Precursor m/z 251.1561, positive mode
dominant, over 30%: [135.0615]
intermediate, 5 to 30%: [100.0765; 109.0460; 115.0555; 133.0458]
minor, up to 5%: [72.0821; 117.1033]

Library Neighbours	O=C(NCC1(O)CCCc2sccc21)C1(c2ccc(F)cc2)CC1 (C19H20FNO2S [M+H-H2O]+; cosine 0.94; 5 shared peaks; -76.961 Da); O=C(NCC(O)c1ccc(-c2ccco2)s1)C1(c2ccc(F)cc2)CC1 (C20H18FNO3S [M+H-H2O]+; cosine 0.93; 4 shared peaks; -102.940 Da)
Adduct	[M+H]+
Formula	C14H19FN2O
Rdbe	6
Name	3-[(6-fluoro-2,3-dihydro-1H-inden-1-yl)amino]-2,2-dimethylpropanamide
Smiles	CC(C)(CNC1CCc2ccc(F)cc21)C(N)=O
Instrument	Bruker timsTOF Pro 2
Collision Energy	40 eV
